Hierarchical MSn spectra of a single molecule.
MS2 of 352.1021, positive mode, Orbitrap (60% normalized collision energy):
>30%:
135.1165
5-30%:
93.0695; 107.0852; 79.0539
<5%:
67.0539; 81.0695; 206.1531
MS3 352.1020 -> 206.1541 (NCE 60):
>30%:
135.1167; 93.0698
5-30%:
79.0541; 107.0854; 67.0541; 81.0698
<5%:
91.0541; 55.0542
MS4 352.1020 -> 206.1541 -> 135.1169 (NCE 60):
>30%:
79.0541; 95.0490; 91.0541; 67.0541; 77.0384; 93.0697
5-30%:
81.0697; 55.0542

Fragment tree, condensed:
C16H23BrN3O+ -(C3H3BrN2)-> C13H20NO+ -(C3H5NO)-> C10H15+
Which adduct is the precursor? [M+H]+
Proposed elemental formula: C16H22BrN3O
Give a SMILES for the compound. C(Cn1cc(Br)cn1)C(=O)NC12CC3CC(CC(C3)C1)C2
